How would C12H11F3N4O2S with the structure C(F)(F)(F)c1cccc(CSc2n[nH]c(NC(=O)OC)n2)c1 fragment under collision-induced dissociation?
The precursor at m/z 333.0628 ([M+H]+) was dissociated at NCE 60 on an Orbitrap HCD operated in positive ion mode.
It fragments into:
major, over 30%: 159.041 [C8H6F3+]
moderate, 5 to 30%: 88.009 97.050 [C3H5N4+] 109.044 [C7H6F+] 129.023 [C3H5N4S+] 130.030 140.043
minor, up to 5%: 43.029 139.035 [C8H5F2+] 171.007 [C8H5F2S+] 173.057
